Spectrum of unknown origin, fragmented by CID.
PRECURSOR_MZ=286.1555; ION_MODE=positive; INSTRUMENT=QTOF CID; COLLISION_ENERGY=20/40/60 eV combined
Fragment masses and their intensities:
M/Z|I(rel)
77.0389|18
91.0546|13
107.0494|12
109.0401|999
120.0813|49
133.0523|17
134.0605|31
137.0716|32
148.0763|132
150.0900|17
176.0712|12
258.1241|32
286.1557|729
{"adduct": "[M+H]+", "neutral_mass": "285.1477", "precursor_ion": "C16H20N3O2+", "fragments": "258.1241 C14H16N3O2+; 148.0763 C9H10NO+; 137.0716 C7H9N2O+; 134.0605 C8H8NO+; 120.0813 C8H10N+; 109.0401 C5H5N2O+", "neutral_losses": "C2H4 (ethylene) to 258.1241", "formula": "C16H19N3O2", "rdbe": "9", "groups": "amide; benzene ring; pyrazole", "name": "4-(1-ethyl-3-methyl-1H-pyrazole-5-carbonyl)-7-methyl-3,4-dihydro-2H-1,4-benzoxazine", "smiles": "CCn1nc(C)cc1C(=O)N1CCOc2cc(C)ccc21"}
